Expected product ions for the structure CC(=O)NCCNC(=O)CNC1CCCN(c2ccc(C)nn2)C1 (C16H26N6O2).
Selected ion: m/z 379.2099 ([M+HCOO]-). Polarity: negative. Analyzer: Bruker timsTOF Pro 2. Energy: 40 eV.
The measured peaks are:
101.071 = 16%; 108.053 = 6%; 108.057 = 13%; 116.083 = 46%; 168.113 = 6%; 291.194 = 100%; 311.061 = 3%; 333.193 = 6%; 333.204 = 44%
